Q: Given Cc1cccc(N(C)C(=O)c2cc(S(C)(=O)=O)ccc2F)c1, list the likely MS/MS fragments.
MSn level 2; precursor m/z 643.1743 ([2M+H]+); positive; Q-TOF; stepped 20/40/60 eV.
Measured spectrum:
peaks = [
    (148.0760,3,"C9H10NO+"),
    (201.0018,12,"C8H6FO3S+"),
    (322.0912,100,"C16H17FNO3S+")
]
